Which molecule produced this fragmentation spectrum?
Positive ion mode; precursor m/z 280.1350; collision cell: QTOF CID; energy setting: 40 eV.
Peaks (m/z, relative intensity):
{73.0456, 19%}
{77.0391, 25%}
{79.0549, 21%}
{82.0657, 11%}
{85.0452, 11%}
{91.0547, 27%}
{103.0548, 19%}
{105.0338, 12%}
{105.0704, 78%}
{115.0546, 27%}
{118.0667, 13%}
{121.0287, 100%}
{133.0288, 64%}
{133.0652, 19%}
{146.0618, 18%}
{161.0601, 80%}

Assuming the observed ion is [M+H]+, M is 280.1350 - 1.0073 = 279.1277 Da.
Exam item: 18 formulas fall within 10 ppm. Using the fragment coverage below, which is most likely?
C15H18FNO3 +2.3 ppm, 100%
C11H17N7S +4.0 ppm, 94%
C18H17NO2 +6.4 ppm, 94%
With C15H18FNO3, the peak at m/z 73.0456 becomes C4H6F+; with C11H17N7S it stays unassigned.
Best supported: C15H18FNO3, mass error +2.3 ppm, RDBE 7.
Interpretation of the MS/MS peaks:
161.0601 C10H9O2+, loss of C5H10FNO
133.0288 C8H5O2+, loss of C7H14FNO
121.0287 C7H5O2+, loss of C8H14FNO
115.0546 C9H7+, loss of C6H12FNO3
105.0704 C8H9+, loss of C7H10FNO3
91.0547 C7H7+, loss of C8H12FNO3
79.0549 C3H8FO+, loss of C12H11NO2
77.0391 C6H5+, loss of C9H14FNO3; phenyl
73.0456 C4H6F+, loss of C11H13NO3
Assign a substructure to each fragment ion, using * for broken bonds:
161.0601 *C(=O)c1ccccc1OCC=C
133.0288 *COc1ccccc1C(*)=O
121.0287 *Oc1ccccc1C(*)=O
77.0391 *c1ccccc1*
Spectrum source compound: C=CCOc1ccccc1C(=O)N1CCC(F)(CO)C1, C15H18FNO3.
